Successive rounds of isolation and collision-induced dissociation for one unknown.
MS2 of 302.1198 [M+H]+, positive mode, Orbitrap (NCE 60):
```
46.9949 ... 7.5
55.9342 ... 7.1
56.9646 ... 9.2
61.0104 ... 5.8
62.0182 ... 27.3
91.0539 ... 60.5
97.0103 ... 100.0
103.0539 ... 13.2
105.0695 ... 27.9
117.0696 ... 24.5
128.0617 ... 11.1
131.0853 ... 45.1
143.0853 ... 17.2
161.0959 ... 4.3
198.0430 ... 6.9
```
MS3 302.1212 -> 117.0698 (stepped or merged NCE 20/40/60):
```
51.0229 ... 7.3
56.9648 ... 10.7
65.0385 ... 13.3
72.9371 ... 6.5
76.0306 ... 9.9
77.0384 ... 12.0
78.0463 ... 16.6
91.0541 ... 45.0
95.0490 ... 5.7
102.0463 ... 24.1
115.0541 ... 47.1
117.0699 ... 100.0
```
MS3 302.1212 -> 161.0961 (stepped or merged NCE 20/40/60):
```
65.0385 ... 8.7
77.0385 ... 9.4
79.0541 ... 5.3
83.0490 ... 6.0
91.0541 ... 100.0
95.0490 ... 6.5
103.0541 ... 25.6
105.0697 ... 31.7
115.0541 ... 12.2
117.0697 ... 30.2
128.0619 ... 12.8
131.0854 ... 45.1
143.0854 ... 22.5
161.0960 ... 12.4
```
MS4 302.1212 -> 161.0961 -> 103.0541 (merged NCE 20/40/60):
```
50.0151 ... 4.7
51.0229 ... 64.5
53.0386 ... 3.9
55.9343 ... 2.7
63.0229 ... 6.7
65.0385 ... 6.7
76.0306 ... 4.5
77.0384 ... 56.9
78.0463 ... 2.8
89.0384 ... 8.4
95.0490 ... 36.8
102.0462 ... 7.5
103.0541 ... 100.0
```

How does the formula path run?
C17H20NO2S+ -(C8H11NO2S)-> C9H9+
C17H20NO2S+ -(C6H7NOS)-> C11H13O+ -(C3H6O)-> C8H7+
What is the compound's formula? C17H19NO2S. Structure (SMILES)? c1ccccc1C1(C(=O)NCc2ccsc2)CCOCC1.
